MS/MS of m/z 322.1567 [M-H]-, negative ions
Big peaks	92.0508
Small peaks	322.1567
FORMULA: C19H21N3O2
SMILES: Cc1ccc(CN2CCC(NC(=O)Cc3ccncc3)C2=O)cc1
INSTRUMENT: Bruker timsTOF Pro 2
COLLISION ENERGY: stepped 20/40/60 eV
CCS: 183.9
